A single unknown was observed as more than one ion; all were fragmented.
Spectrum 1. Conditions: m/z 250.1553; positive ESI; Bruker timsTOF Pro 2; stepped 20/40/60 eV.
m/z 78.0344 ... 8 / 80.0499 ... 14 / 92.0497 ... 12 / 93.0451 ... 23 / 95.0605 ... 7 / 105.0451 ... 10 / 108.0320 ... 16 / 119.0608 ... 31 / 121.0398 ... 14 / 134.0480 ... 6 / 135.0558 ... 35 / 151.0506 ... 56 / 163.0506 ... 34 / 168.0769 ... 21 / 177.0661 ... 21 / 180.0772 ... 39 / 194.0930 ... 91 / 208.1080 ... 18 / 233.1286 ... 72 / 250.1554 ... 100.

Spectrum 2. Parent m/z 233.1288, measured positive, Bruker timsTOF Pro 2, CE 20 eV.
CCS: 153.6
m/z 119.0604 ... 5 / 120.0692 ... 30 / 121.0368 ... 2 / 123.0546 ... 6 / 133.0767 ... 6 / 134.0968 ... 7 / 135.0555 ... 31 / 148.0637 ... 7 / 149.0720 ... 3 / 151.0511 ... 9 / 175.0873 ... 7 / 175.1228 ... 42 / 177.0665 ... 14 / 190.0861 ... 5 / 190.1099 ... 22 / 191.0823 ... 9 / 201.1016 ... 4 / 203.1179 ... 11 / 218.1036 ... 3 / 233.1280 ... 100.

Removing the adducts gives 249.1480 from 250.1553 as [M+H]+; 249.1481 from 233.1288 as [M+H-NH3]+.
FORMULA	C13H19N3O2
FRAGMENTS	from the [M+H-NH3]+ precursor, 190.1099 C11H14N2O+; 177.0665 C9H9N2O2+; 175.1228 C11H15N2+; 135.0555 C7H7N2O+; 120.0692 C7H8N2+
SMILES	COc1ncc(NC(C)CC2CC2)cc1C(N)=O
